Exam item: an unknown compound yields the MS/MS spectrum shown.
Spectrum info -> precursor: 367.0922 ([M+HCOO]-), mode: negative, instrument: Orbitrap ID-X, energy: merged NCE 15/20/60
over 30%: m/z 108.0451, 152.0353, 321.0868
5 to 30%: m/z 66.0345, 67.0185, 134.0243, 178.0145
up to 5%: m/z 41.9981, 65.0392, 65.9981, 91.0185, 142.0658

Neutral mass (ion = [M+HCOO]-): 367.0922 - 44.9982 = 322.0940 Da.
My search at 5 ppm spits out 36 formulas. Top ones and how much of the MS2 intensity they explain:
C13H14F4N2O3 -0.2 ppm, 100%
C11H11FN8O3 +0.6 ppm, 100%
C18H14N2O4 -4.2 ppm, 100%
Result: C18H14N2O4 (-4.2 ppm, RDBE 13). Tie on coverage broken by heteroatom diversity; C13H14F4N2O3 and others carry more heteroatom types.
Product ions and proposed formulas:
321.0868 C18H13N2O4-, loss of formic acid from the adduct (CH2O2)
178.0145 C8H4NO4-, loss of C11H11NO2
152.0353 C7H6NO3-, loss of C12H9NO3
142.0658 C10H8N-, loss of C9H7NO6
134.0243 C7H4NO2-, loss of C12H11NO4
108.0451 C6H6NO-, loss of C13H9NO5
41.9981 CNO-, loss of C18H15NO5; cyanate
The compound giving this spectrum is FzM1.8, C18H14N2O4, SMILES O=C(Nc1cc(O)cc(C(=O)O)c1)Nc1ccc2ccccc2c1.
Isomeric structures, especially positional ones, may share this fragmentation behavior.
